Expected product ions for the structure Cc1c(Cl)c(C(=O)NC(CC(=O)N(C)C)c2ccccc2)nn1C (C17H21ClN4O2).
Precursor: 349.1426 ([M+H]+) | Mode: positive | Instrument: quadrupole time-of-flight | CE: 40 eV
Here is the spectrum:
big peaks, above 30% of base peak | 157.017 [C6H6ClN2O+]
mid-size peaks, 5-30% | 131.050 [C9H7O+] / 103.055 [C8H7+] / 72.045 [C3H6NO+]
small peaks, below 5% | 174.044 [C6H9ClN3O+] / 262.075 [C13H13ClN3O+]
